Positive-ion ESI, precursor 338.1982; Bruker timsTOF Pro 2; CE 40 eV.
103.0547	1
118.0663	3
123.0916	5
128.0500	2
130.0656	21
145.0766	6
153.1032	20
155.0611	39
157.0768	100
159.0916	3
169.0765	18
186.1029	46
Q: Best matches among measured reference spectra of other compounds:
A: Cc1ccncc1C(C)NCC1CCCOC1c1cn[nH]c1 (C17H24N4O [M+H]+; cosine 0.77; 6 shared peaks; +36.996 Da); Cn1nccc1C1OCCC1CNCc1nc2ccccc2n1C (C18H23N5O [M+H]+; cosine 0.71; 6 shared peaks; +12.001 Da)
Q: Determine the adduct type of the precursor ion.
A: [M+H]+
Q: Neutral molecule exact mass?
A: 337.1903
Q: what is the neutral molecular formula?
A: C19H23N5O
Q: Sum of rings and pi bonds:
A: 11
Q: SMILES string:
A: Cn1nccc1C1OCCC1CNCc1ccccc1-n1ccnc1
